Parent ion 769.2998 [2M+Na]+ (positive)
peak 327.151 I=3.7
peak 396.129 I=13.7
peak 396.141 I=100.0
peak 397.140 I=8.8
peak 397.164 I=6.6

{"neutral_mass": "373.1539", "formula": "C21H19N5O2", "precursor_ion": "C42H38N10NaO4+", "instrument": "Bruker timsTOF Pro 2", "collision_energy": "20 eV"}
